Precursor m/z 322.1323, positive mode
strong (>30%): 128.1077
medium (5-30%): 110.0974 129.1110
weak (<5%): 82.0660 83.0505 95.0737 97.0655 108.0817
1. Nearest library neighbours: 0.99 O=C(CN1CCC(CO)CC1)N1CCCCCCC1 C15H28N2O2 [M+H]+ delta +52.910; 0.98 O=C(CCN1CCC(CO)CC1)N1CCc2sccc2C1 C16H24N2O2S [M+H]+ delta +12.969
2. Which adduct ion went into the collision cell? [M+H]+
3. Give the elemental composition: C16H20ClN3O2
4. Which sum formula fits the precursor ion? C16H21ClN3O2+
5. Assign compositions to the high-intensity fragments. 128.1077 C7H14NO+, 110.0974 C7H12N+, 83.0505 C5H7O+
6. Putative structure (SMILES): N#Cc1ccc(NC(=O)CCN2CCC(CO)CC2)cc1Cl
7. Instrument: Bruker timsTOF Pro 2
8. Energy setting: 40 eV
9. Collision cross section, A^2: 186.4
